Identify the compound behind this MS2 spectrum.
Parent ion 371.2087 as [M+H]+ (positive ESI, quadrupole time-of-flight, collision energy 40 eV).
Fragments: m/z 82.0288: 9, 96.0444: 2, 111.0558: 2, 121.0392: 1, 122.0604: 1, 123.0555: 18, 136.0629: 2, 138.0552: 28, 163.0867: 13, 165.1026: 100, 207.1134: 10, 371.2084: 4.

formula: C20H26N4O3
smiles: CCc1onc(C)c1C(=O)N1CCC(Oc2cccnc2N2CCCC2)C1
